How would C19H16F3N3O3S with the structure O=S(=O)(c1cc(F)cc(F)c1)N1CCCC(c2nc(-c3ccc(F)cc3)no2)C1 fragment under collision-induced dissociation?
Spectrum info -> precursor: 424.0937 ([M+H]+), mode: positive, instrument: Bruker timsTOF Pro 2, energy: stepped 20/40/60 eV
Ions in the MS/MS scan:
strong (>30%): 260.0557 [C11H12F2NO2S+] 113.0199 [C6H3F2+]
medium (5-30%): 176.9820 [C6H3F2O2S+] 424.0940 [C19H17F3N3O3S+] 206.0086 [C7H6F2NO2S+] 288.0503 141.0262 83.0734 [C5H9N+]
CCS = 191.0
